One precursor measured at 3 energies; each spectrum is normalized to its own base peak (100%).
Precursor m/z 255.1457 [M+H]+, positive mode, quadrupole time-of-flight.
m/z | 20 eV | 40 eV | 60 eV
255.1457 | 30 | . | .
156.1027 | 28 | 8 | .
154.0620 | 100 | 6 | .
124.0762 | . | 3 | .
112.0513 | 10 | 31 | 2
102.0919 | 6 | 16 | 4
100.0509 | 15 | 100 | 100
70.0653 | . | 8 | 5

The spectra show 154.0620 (C6H8N3O2+) as the strongest signal at low energy, with 100.0509 (C3H6N3O+) taking its place at high energy.
Fragments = 156.1027 C8H14NO2+; 154.0620 C6H8N3O2+; 112.0513 C4H6N3O+; 102.0919 C5H12NO+; 100.0509 C3H6N3O+
Formula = C11H18N4O3
Smiles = COC1CCN(C(=O)CCn2ncn(C)c2=O)C1
